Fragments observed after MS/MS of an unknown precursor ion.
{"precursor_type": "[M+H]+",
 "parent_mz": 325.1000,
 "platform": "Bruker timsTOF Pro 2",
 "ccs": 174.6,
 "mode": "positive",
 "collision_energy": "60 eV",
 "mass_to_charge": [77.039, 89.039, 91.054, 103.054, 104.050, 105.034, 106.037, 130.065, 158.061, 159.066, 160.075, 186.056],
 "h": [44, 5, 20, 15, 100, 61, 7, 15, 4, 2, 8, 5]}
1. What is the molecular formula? C15H14F2N2O4
2. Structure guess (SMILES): Cc1nc(-c2ccccc2)oc1C(=O)NC(CC(F)F)C(=O)O
